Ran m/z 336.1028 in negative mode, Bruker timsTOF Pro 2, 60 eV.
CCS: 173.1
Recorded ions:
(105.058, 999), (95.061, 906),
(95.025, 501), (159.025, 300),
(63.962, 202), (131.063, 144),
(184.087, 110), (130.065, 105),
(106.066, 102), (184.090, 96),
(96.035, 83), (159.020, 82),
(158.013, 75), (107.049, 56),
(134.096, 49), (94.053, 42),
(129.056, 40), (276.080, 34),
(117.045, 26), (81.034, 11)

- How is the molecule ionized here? [M-H]-
- Exact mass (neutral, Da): 337.1096
- What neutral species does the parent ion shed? C2H4O2 (acetic acid) to 276.080
- Based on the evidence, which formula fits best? C15H19N3O4S
- Functional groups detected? carboxylic acid; aniline nitrogen; sulfonamide; benzene ring; imidazole
- Best-matching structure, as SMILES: Cc1nc(S(=O)(=O)Nc2cccc(CCCC(=O)O)c2)cn1C
- Any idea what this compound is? 4-[3-(1,2-dimethyl-1H-imidazole-4-sulfonamido)phenyl]butanoic acid
